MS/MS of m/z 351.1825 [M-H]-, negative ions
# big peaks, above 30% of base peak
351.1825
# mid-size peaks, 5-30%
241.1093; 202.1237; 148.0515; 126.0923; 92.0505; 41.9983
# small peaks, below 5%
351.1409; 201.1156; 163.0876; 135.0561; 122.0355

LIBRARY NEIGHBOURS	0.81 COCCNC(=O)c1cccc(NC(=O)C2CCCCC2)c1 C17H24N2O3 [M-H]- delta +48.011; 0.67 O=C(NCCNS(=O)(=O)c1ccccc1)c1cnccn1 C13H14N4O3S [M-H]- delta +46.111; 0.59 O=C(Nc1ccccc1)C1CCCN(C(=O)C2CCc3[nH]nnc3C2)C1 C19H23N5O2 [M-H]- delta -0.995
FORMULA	C20H24N4O2
DIAGNOSTIC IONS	41.9983 = cyanate
GROUPS	amide; benzene ring; pyrazole
SMILES	O=C(Nc1cc2n(n1)CCC2)c1cccc(NC(=O)C2CCCCC2)c1
NAME	3-cyclohexaneamido-N-{4H,5H,6H-pyrrolo[1,2-b]pyrazol-2-yl}benzamide
INSTRUMENT	Orbitrap ID-X, MSn scans merged into one pseudo-MS2
COLLISION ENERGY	merged NCE 20/40/45/60
